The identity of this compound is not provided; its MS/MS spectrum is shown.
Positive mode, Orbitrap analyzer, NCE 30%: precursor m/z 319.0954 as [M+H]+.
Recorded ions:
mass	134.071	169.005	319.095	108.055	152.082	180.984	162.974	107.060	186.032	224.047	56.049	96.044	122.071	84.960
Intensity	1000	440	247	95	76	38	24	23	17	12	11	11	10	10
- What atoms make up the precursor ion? C15H16ClN4O2+
- Suggest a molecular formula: C15H15ClN4O2
- Total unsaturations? 10
- SMILES: COc1ccc(Cl)cc1C(=O)NC1CN(c2cnccn2)C1
